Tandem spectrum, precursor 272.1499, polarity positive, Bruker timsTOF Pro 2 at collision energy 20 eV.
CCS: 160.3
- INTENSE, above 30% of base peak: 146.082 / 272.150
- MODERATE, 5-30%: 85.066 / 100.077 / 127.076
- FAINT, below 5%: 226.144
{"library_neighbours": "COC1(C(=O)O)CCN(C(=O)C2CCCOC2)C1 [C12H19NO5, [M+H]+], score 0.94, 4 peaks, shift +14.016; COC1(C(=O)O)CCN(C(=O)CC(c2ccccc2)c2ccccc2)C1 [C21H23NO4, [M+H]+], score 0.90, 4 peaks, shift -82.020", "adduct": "[M+H]+", "neutral_mass": "271.1420", "formula": "C13H21NO5", "fragments": "226.144 C12H20NO3+; 146.082 C6H12NO3+; 127.076 C7H11O2+; 100.077 C5H10NO+; 85.066 C5H9O+", "diagnostic_ions": "100.077 = methylene-morpholinium", "rdbe": "4", "smiles": "CC1CN(C(=O)CC2CCCCO2)CC(C(=O)O)O1"}
